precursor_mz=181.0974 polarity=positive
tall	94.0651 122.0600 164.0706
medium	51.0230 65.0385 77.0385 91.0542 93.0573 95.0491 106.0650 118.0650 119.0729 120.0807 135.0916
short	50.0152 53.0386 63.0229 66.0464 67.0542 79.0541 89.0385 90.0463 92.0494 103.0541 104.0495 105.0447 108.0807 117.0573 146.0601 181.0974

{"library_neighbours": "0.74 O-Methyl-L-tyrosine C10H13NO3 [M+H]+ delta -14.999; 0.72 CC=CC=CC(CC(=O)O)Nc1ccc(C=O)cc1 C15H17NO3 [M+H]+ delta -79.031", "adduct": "[M+H]+", "neutral_mass": "180.0899", "formula": "C9H12N2O2", "precursor_ion": "C9H13N2O2+", "fragments": "164.0706 C9H10NO2+; 119.0729 C8H9N+; 118.0650 C8H8N+; 94.0651 C6H8N+; 77.0385 C6H5+", "diagnostic_ions": "120.0807 = phenylalanine immonium; 91.0542 = benzyl/tropylium; 77.0385 = phenyl", "groups": "carboxylic acid; primary amine; aniline nitrogen; benzene ring", "smiles": "Nc1ccc(CC(N)C(=O)O)cc1", "name": "4-Amino-L-Phenylalanine", "instrument": "Orbitrap ID-X, MSn scans merged into one pseudo-MS2", "collision_energy": "merged NCE 15/20/40/60"}
